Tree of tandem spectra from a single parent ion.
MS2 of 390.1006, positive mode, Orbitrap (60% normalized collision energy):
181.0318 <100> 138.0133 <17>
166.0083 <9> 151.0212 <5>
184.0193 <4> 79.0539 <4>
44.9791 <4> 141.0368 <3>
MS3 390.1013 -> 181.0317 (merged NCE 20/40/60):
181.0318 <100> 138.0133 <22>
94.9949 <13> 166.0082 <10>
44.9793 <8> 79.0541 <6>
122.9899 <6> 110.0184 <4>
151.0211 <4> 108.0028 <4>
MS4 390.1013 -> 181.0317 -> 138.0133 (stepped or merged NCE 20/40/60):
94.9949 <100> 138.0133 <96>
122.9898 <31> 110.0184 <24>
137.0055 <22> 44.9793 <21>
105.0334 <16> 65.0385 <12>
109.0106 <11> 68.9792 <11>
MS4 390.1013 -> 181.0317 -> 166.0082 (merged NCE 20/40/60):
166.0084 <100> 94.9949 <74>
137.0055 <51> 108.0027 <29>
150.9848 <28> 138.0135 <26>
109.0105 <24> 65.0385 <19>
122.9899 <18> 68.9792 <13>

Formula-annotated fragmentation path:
C19H20NO6S+ -(C10H11NO4)-> C9H9O2S+ -(C2H3O)-> C7H6OS+
C19H20NO6S+ -(C10H11NO4)-> C9H9O2S+ -(CH3)-> C8H6O2S+
Q: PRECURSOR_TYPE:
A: [M+H]+
Q: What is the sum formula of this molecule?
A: C19H19NO6S
Q: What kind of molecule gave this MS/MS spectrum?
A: Benzenoids > Benzene and substituted derivatives > Anilides
Q: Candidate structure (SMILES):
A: COC(=O)c1ccc(C(=O)OC)c(NC(=O)c2ccc(SC)cc2OC)c1
